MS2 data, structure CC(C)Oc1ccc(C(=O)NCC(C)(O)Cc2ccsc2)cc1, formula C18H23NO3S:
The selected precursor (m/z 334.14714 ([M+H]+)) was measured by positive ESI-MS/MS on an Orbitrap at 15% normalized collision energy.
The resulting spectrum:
316.13577: 100 [C18H22NO2S+],
163.07501: 66 [C10H11O2+],
137.04161: 22 [C8H9S+],
334.14642: 15 [C18H24NO3S+],
154.06808: 7 [C8H12NS+],
180.10159: 4 [C10H14NO2+],
121.02836: 4 [C7H5O2+]
